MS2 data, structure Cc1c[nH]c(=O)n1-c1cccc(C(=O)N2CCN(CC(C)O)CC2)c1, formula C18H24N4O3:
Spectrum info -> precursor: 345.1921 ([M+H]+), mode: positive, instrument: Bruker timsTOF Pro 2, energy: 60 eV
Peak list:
         m/z  intensidade   atribuição
      77.040           51        C6H5+
      91.055           62
     103.055          125
     104.050           63       C7H6N+
     105.045           53      C6H5N2+
     118.066          199       C8H8N+
     130.066          410       C9H8N+
     145.077          323      C9H9N2+
     158.049           54     C9H6N2O+
     173.072         1000    C10H9N2O+
